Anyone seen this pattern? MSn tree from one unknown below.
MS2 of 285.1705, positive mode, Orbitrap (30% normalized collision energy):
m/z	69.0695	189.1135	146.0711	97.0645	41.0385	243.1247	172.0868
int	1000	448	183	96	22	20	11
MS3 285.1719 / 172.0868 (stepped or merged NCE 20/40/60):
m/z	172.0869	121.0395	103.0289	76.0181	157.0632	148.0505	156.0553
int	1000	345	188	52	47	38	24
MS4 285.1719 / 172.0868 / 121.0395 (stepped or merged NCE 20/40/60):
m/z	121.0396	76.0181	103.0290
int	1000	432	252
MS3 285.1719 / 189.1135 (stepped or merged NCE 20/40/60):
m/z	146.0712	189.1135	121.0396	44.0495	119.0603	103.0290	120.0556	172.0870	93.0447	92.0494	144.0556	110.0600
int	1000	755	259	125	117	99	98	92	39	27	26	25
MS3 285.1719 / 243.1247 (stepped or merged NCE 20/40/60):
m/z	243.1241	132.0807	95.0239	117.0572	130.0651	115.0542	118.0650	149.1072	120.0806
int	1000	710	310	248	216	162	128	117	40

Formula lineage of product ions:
C16H21N4O+, minus C6H11NO gives C10H10N3+
C16H21N4O+, minus C6H8O gives C10H13N4+
C16H21N4O+, minus C3H6 gives C13H15N4O+
1. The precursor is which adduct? [M+H]+
2. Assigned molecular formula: C16H20N4O
3. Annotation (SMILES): N#Cc1cccc(N2CCN(C(=O)C3CCCC3)CC2)n1
